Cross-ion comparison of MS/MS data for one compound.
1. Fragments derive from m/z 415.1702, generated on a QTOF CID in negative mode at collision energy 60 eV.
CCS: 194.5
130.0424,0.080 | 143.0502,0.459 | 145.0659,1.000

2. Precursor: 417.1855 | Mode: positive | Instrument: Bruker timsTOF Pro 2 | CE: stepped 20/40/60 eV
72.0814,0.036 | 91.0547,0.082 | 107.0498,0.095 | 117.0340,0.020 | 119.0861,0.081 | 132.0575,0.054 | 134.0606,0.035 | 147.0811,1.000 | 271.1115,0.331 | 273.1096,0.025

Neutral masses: 416.1775 from 415.1702 as [M-H]-; 416.1782 from 417.1855 as [M+H]+.
State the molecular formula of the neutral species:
C22H28N2O4S
Identify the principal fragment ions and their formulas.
from the [M+H]+ precursor, 147.0811 C10H11O+, 132.0575 C9H8O+, 119.0861 C9H11+, 107.0498 C7H7O+, 91.0547 C7H7+
Name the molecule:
3-(diethylsulfamoyl)-N-(5-hydroxy-1,2,3,4-tetrahydronaphthalen-1-yl)-4-methylbenzamide
Structure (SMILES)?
CCN(CC)S(=O)(=O)c1cc(C(=O)NC2CCCc3c(O)cccc32)ccc1C
